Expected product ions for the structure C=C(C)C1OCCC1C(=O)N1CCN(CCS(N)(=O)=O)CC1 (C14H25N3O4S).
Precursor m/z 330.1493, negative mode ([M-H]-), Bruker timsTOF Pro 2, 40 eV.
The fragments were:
[
78.974, 15;
79.982, 100;
105.997, 43;
111.081, 4;
330.149, 3
]
